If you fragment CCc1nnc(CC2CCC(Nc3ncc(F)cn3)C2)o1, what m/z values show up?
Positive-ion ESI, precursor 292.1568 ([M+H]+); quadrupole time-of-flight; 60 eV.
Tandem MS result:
71.0605	17	C3H7N2+
77.0383	20	C6H5+
79.0546	55	C6H7+
81.0703	36	C6H9+
87.0357	46
97.0201	43	C4H2FN2+
113.0713	41	C5H9N2O+
114.0469	100	C4H5FN3+
CCS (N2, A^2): 164.6
